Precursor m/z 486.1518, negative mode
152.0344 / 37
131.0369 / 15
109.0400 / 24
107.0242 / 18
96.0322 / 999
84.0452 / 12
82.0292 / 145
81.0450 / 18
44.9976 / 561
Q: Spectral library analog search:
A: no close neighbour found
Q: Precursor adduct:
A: [M+HCOO]-
Q: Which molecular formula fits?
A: C22H23N3O7
Q: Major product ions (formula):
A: 82.0292 C4H4NO-
Q: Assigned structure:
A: c1c(NC(=O)C2C3C=CC4(CN(c5cc(C)on5)C(=O)C24)O3)cc(OC)c(OC)c1OC
Q: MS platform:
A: Orbitrap ID-X
Q: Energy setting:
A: 60% (normalized)
